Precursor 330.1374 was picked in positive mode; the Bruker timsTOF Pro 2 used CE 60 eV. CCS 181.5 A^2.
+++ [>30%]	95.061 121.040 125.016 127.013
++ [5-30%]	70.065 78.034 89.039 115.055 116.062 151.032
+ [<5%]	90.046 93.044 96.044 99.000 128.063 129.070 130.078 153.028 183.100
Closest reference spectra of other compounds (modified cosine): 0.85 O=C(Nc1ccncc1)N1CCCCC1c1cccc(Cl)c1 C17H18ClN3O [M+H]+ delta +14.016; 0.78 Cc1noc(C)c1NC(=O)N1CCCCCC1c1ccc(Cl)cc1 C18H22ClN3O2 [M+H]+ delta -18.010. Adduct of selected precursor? [M+H]+. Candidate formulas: C18H20ClN3O (+1.9 ppm), C17H25Cl2NO (-3.6 ppm), C13H17F6N3 (-7.7 ppm); 44 CHNOPSFCl formulas within 10 ppm. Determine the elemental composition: C18H20ClN3O. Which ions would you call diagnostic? 125.016 = chlorobenzyl. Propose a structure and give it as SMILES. O=C(Nc1ccncc1)N1CCCCCC1c1ccc(Cl)cc1.
